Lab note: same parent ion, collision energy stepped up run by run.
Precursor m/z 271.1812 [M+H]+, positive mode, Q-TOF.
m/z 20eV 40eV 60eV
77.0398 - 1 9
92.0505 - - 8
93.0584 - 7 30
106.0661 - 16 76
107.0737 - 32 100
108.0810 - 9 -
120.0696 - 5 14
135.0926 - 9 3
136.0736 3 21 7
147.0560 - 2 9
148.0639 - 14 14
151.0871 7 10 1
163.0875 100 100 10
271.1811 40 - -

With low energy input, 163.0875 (C9H11N2O+) is the prominent product ion; with high energy input, 107.0737 (C7H9N+) is.
Question: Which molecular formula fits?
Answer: C17H22N2O
Question: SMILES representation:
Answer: CCc1cncc(C(=O)N2CC3(CCC3)C2C2CC2)c1
